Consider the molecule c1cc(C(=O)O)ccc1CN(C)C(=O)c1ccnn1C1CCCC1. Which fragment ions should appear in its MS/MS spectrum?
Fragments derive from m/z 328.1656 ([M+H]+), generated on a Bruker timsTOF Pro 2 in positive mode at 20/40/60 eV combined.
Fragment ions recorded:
77.0396(75)
95.0245(41)
107.0497(585)
135.0447(1000)
229.0616(60)
260.1037(523)
328.1658(32)
